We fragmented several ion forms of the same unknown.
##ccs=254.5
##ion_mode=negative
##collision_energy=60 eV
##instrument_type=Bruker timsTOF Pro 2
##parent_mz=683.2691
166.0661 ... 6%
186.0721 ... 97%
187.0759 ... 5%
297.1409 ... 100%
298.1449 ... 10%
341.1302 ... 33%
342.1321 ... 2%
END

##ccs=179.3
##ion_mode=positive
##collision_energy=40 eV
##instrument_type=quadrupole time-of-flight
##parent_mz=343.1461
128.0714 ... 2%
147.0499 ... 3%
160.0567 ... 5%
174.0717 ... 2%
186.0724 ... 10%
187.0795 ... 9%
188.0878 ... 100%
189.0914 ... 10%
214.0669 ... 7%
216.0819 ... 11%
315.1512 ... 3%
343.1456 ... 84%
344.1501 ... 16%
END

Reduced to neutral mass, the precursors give 342.1382 from 683.2691 as [2M-H]-, 342.1388 from 343.1461 as [M+H]+.
FORMULA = C19H19FN2O3
FRAGMENTS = from the [2M-H]- precursor, 341.1302 C19H18FN2O3-, 297.1409 C18H18FN2O-, 186.0721 C12H9FN-, 166.0661 C12H8N-
SMILES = O=C(O)C1CCCN(C(=O)c2cc(C3CC3)nc3ccc(F)cc23)C1
